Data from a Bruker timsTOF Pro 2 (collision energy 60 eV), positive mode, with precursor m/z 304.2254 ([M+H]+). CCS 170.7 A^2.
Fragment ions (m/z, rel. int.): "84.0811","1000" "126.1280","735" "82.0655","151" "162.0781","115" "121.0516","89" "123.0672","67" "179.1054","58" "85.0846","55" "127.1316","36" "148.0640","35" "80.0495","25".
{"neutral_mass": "303.2171", "precursor_ion": "C15H26N7+", "formula": "C15H25N7", "rdbe": "7", "name": "N1,6-dimethyl-N6-[1-(propan-2-yl)piperidin-4-yl]-1H-pyrazolo[3,4-d]pyrimidine-4,6-diamine", "smiles": "CC(C)N1CCC(N(C)c2nc(N)c3cnn(C)c3n2)CC1"}
